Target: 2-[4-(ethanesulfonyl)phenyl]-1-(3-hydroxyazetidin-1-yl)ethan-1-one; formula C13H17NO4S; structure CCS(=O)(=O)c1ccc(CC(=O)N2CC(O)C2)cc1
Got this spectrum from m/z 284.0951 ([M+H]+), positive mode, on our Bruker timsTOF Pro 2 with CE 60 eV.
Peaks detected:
strong (>30%): 107.0500 91.0551 [C7H7+] 77.0399 [C6H5+]
medium (5-30%): 191.0942 118.0662 [C8H8N+] 103.0550 [C8H7+] 90.0476 [C7H6+] 89.0399 [C7H5+] 79.0556 [C6H7+]
weak (<5%): 146.0615 [C9H8NO+] 128.0498 [C9H6N+] 122.0193 [C7H6S+] 121.0122 [C7H5S+] 119.0866 118.0417 [C8H6O+] 117.0574 [C8H7N+] 109.0121 [C6H5S+] 104.0633 100.0408 [C4H6NO2+] 74.0607 [C3H8NO+]
Collision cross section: 173.4
